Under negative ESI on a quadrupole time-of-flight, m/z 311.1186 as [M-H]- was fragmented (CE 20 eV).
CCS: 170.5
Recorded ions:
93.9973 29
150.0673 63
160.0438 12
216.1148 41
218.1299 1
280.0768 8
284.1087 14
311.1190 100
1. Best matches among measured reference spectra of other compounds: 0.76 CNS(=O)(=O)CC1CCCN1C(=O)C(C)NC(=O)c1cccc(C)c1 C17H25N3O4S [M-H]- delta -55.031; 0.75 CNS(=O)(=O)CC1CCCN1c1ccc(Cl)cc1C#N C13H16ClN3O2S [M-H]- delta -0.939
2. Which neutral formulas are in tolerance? C13H17F5N2O (-0.7 ppm), C13H20N4O3S (+0.8 ppm), C15H21ClF4 (-2.9 ppm), C10H18F2N4O5 (+4.3 ppm), C9H22ClN6O2P (+9.1 ppm); 41 CHNOPSFCl formulas within 10 ppm
3. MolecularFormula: C13H20N4O3S
4. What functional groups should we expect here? amide, sulfonamide, piperidine, pyrazole
5. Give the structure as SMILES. C(=O)(c1n[nH]c2c1CCC2)N1CCCC(S(=O)(=O)NC)C1
